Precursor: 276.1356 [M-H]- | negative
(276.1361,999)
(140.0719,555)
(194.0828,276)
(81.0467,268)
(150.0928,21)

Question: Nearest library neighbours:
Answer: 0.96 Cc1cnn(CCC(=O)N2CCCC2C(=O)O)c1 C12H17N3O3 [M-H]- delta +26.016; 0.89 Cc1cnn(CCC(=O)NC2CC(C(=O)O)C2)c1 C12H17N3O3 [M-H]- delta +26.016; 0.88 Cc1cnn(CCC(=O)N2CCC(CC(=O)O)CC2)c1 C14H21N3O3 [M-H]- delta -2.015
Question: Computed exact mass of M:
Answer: 277.1426
Question: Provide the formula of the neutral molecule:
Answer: C14H19N3O3
Question: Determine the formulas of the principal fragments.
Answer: 194.0828 C10H12NO3-; 140.0719 C7H10NO2-; 81.0467 C4H5N2-
Question: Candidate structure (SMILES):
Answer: Cc1cnn(CCC(=O)NC2CC(C(=O)O)C3CC23)c1
Question: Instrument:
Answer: Bruker timsTOF Pro 2
Question: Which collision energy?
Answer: 20/40/60 eV combined
Question: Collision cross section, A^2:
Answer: 165.0
